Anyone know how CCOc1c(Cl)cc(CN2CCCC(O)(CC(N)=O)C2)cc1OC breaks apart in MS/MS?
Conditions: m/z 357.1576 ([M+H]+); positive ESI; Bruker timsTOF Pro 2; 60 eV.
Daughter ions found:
77.0391 36 C6H5+
92.0262 24
120.0213 22
121.0289 117 C7H5O2+
128.0031 351 C6H5ClO+
155.9980 456 C7H5ClO2+
171.0213 999 C8H8ClO2+
